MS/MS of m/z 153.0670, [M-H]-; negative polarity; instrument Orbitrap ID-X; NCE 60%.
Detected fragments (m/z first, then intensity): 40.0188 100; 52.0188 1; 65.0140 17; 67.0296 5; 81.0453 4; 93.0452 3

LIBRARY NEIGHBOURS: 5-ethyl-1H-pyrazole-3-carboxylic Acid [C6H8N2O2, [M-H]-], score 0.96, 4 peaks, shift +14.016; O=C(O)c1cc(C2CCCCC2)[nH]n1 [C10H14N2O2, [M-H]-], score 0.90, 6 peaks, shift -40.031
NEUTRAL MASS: 154.0742
FORMULA: C7H10N2O2
FRAGMENTS: 81.0453 C4H5N2-, 67.0296 C3H3N2-, 65.0140 C3HN2-
SMILES: CC(C)c1cc(C(=O)O)n[nH]1
